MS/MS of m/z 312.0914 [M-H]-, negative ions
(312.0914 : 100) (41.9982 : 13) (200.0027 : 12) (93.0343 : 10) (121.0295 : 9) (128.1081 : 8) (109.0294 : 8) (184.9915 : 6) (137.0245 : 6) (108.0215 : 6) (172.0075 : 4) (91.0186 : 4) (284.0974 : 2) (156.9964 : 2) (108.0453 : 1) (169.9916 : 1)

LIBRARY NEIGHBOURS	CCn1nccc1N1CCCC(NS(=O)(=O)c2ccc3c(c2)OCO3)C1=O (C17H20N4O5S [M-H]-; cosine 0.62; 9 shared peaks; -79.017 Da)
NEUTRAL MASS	313.0984
CANDIDATE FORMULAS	C9H18Cl2FN7 (+0.6 ppm), C10H15F4N5S (+0.8 ppm), C14H19NO5S (+0.9 ppm), C9H20ClN5O3S (+3.6 ppm), C7H17ClFN9S (-4.3 ppm); 23 CHNOPSFCl formulas within 5 ppm
FORMULA	C14H19NO5S
FRAGMENTS	200.0027 C7H6NO4S-; 93.0343 C6H5O-; 41.9982 CNO-
DIAGNOSTIC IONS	41.9982 = cyanate
RDBE	6
SMILES	C(=O)(CC(C)C(C)C)NS(=O)(=O)c1ccc2c(c1)OCO2
INSTRUMENT	Orbitrap ID-X
COLLISION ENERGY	merged NCE 20/45/60
